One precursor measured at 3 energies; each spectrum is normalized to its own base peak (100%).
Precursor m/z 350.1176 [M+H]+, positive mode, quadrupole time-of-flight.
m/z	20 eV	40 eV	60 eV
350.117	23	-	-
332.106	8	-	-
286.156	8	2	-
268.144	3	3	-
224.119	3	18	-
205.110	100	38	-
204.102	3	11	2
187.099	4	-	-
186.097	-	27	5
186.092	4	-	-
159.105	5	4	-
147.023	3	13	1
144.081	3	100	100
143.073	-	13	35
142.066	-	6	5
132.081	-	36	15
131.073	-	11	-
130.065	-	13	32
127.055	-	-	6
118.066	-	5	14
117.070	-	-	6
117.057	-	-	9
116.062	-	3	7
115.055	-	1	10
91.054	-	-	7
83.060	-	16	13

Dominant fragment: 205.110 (C12H15NO2+) at low energy, 144.081 (C10H10N+) at high energy.
{"fragments": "205.110 C12H15NO2+, 204.102 C12H14NO2+, 144.081 C10H10N+, 143.073 C10H9N+, 132.081 C9H10N+, 131.073 C9H9N+, 130.065 C9H8N+, 118.066 C8H8N+", "formula": "C16H19N3O4S", "name": "3-{1-[(1-methyl-1H-pyrazol-5-yl)sulfonyl]-1,2,3,4-tetrahydroquinolin-3-yl}propanoic acid", "smiles": "Cn1nccc1S(=O)(=O)N1CC(CCC(=O)O)Cc2ccccc21"}
